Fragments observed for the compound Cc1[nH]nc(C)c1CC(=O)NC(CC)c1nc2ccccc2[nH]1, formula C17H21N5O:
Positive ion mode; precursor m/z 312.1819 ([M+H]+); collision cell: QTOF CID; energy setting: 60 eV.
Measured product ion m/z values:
(68.050,0.11) = C4H6N+;(92.050,0.47) = C6H6N+;(109.076,0.72) = C6H9N2+;(118.053,0.14) = C7H6N2+;(119.061,0.43) = C7H7N2+;(131.061,0.42) = C8H7N2+;(132.068,0.18) = C8H8N2+;(159.092,1.00) = C10H11N2+
CCS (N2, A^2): 178.2
